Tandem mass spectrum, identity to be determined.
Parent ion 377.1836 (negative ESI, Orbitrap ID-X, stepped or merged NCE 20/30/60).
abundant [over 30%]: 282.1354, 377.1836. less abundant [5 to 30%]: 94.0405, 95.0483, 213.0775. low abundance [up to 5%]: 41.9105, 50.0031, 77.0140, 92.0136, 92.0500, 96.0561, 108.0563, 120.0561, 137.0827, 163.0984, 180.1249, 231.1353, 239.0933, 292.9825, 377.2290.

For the [M-H]- case the neutral comes to 377.1836 + 1.0073 = 378.1909 Da.
How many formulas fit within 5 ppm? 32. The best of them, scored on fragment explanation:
C11H26N10O3S -0.3 ppm, 91%
C19H30N4S2 -0.8 ppm, 94%
C18H26N4O5 +1.5 ppm, 93%
C19H22N8O -2.1 ppm, 97%
Peak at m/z 180.1249: consistent with C8H14N5- from C19H22N8O, impossible for C19H30N4S2.
Top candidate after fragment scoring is C19H22N8O at -2.1 ppm with RDBE 13.
Main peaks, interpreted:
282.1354 C15H16N5O-, loss of C4H5N3
239.0933 C13H11N4O-, loss of C6H10N4
213.0775 C11H9N4O-, loss of C8H12N4
180.1249 C8H14N5-, loss of C11H7N3O
137.0827 C6H9N4-, loss of C13H12N4O
96.0561 C4H6N3-, loss of C15H15N5O
95.0483 C4H5N3-, loss of C15H16N5O
94.0405 C4H4N3-, loss of C15H17N5O
77.0140 C4HN2-, loss of C15H20N6O
Each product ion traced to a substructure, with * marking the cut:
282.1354 *N1CCN(c2ccc(C(=O)Nc3ccccc3)nn2)CC1
213.0775 *N(*)c1ccc(C(=O)Nc2ccccc2)nn1
180.1249 *N1CCN(Cc2n[nH]c(C)n2)CC1
96.0561 *Cc1n[nH]c(C)n1
Correct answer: Cc1nc(CN2CCN(c3ccc(C(=O)Nc4ccccc4)nn3)CC2)n[nH]1 with formula C19H22N8O
